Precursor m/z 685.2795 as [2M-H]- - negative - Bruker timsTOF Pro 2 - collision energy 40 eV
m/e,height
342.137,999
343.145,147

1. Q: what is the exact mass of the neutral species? 343.1445
2. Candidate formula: C17H18FN5O2
3. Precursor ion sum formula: C34H35F2N10O4-
